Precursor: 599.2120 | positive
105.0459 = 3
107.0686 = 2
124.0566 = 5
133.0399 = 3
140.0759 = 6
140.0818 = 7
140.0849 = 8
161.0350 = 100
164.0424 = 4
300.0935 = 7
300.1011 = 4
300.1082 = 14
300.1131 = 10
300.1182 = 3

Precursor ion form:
[2M+H]+
Neutral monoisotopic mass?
299.1018
Identify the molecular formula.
C14H13N5O3
Annotation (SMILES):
c1ccc(-c2nc(C3CCC(=O)NC3)no2)c2[nH]c(=O)[nH]c12
MS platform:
Bruker timsTOF Pro 2
CE:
60 eV
Collision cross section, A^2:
215.6
